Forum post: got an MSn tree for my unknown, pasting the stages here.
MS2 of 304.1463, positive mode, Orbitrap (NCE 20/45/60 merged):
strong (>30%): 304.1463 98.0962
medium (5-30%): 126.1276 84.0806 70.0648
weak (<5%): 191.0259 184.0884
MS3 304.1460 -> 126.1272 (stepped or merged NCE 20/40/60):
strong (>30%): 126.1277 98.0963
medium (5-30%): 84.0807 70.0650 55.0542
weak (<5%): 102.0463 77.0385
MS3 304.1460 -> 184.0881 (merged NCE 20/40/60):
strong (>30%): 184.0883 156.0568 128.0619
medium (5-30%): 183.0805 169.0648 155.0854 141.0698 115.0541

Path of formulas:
C18H23ClNO+ -(C10H7ClO)-> C8H16N+
{"adduct": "[M+H]+", "formula": "C18H22ClNO", "smiles": "Clc1ccc(OCCCN2CCCCC2)c2ccccc12"}
